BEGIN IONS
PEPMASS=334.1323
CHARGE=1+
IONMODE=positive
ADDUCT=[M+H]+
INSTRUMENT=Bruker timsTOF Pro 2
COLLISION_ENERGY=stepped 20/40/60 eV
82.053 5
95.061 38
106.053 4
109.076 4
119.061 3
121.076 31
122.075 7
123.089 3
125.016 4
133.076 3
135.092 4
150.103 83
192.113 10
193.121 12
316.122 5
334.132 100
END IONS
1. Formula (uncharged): C17H20ClN3O2
2. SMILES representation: Cc1cc(Cl)ccc1OCC(=O)N1CCCC(c2ncc[nH]2)C1
